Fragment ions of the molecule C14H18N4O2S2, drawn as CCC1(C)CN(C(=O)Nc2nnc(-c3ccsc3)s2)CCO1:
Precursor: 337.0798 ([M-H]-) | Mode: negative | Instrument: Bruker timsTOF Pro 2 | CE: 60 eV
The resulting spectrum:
Peak m/z | 68.9800 | 82.0296 | 107.9911 | 110.0977 | 123.0019 | 124.0510 | 126.0923 | 139.9637 | 166.0980 | 178.0989 | 196.1090
I | 40 | 36 | 80 | 55 | 40 | 249 | 36 | 41 | 173 | 69 | 999
